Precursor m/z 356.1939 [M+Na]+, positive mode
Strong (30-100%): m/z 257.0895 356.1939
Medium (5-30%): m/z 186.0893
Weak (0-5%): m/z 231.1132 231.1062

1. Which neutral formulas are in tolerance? C16H29F2N3S (-1.0 ppm), C18H27N3O3 (-1.7 ppm), C11H27N9OS (-3.7 ppm), C16H24FN7 (-9.1 ppm); 17 CHNOPSFCl formulas within 10 ppm
2. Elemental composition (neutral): C18H27N3O3
3. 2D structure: CCOc1ccccc1NC(C)C(=O)NC(=O)NC1CCCCC1
4. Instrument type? Bruker timsTOF Pro 2
5. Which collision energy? 20 eV
6. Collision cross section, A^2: 198.1
